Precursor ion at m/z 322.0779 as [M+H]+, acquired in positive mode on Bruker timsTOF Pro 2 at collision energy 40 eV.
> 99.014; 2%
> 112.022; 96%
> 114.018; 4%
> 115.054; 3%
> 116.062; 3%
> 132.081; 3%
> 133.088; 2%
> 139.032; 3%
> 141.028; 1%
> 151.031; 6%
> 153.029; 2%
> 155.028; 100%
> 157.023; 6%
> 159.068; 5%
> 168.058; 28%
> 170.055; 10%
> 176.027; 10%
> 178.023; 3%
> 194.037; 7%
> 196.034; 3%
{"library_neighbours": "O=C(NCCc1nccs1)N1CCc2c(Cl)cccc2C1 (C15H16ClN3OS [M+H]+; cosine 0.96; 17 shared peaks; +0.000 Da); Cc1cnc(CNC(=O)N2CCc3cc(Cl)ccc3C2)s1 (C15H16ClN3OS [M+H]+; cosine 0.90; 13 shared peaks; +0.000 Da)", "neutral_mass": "321.0703", "formula": "C15H16ClN3OS", "groups": "urea; benzene ring; thiazole; aryl chloride", "smiles": "O=C(NCCc1nccs1)N1CCc2cc(Cl)ccc2C1"}
